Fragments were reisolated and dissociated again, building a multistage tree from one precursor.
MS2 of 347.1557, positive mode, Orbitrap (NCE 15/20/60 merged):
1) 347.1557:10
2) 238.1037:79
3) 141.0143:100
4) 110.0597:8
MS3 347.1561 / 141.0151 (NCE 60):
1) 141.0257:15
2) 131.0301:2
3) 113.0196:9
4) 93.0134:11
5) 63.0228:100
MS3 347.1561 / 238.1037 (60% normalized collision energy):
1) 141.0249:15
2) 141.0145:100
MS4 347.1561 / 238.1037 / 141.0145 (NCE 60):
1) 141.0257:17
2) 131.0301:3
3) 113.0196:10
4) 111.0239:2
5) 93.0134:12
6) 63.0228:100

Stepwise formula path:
C19H21F2N2O2+, minus C12H18N2O gives C7H3F2O+
C19H21F2N2O2+, minus C6H7NO gives C13H14F2NO+, minus C6H11N gives C7H3F2O+
{"adduct": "[M+H]+", "formula": "C19H20F2N2O2", "smiles": "Cc1cccnc1OCC1CCN(C(=O)c2c(F)cccc2F)CC1"}
